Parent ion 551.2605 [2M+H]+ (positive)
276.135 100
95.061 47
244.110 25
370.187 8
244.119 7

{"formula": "C14H17N3O3", "smiles": "COCc1cc(NCc2c[nH]nc2C)cc(C(=O)O)c1", "instrument": "Bruker timsTOF Pro 2", "collision_energy": "20 eV", "ccs": "213.8"}
